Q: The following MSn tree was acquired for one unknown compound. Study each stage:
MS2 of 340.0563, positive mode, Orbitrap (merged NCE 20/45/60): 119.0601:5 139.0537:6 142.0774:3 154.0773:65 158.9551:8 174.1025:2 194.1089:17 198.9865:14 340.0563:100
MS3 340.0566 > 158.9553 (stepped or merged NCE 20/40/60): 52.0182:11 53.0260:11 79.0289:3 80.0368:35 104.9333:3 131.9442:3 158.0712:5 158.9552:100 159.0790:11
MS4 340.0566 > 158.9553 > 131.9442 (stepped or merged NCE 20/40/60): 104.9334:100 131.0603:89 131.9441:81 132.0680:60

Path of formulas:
C13H16BrFN5+ -(C9H12FN3)-> C4H4BrN2+ -(CHN)-> C3H3BrN+
{"adduct": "[M+H]+", "formula": "C13H15BrFN5", "smiles": "CCc1ncnc(N2CC(Cn3cc(Br)cn3)C2)c1F"}
